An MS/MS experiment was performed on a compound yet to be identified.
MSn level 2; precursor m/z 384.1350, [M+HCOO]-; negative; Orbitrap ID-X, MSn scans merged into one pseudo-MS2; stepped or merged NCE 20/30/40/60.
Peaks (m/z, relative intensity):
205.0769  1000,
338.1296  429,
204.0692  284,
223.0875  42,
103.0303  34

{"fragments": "338.1296 C22H16N3O-; 205.0769 C14H9N2-; 204.0692 C14H8N2-", "neutral_losses": "CH2O2 (formic acid from the adduct) to 338.1296", "formula": "C22H17N3O", "smiles": "Cc1cccc(NC(=O)c2cc(-c3ccncc3)nc3ccccc23)c1"}
